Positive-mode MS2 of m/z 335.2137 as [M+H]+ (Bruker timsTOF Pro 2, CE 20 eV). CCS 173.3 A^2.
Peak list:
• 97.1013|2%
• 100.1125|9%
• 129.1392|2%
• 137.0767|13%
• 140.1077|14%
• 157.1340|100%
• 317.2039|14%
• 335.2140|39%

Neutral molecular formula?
C19H27FN2O2
Interpreted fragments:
317.2039 C19H26FN2O+, 157.1340 C8H17N2O+, 140.1077 C8H14NO+
Report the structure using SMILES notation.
CCC1(CC)CNC(=O)C1NC(=O)CC(C)(C)c1ccc(F)cc1
